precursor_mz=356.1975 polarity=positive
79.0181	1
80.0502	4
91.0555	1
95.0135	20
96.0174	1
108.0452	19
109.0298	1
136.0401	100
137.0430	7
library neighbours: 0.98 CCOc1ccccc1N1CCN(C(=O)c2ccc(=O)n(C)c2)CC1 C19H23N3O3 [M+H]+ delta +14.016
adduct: [M+H]+
formula: C20H25N3O3
fragments: 136.0401 C7H6NO2+; 108.0452 C6H6NO+; 95.0135 C5H3O2+; 80.0502 C5H6N+
smiles: CN(CC1OCCN(C)C1c1ccccc1)C(=O)c1ccc(=O)n(C)c1
instrument: Bruker timsTOF Pro 2
collision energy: 60 eV
ccs: 192.3
